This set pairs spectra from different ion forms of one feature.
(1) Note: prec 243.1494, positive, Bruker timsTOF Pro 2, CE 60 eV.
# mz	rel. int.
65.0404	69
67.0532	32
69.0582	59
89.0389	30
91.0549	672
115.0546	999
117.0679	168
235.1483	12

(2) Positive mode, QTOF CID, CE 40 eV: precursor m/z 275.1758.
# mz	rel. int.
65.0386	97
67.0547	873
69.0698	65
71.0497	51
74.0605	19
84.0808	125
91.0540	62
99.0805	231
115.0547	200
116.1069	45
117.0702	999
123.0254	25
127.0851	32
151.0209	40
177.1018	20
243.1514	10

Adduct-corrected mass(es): 274.1683 from 243.1494 as [M+H-CH3OH]+, 274.1685 from 275.1758 as [M+H]+.
Formula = C16H22N2O2
Fragments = from the [M+H-CH3OH]+ precursor, 117.0679 C9H9+, 115.0546 C9H7+, 91.0549 C7H7+, 69.0582 C4H7N+, 65.0404 C5H5+
Smiles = COCC(NC(=O)NC1Cc2ccccc2C1)C1CC1
Name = 3-(1-cyclopropyl-2-methoxyethyl)-1-(2,3-dihydro-1H-inden-2-yl)urea
